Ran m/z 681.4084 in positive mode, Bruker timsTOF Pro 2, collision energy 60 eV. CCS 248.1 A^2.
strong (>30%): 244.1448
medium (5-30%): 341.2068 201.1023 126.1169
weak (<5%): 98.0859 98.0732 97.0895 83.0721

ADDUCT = [2M+H]+
FORMULA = C18H24N6O
FRAGMENTS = 341.2068 C18H25N6O+, 244.1448 C14H18N3O+, 201.1023 C12H13N2O+, 126.1169 C7H14N2+
SMILES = C1CN(Cc2nnc(C)n2C)CCN1CCOc1ccc(C#N)cc1
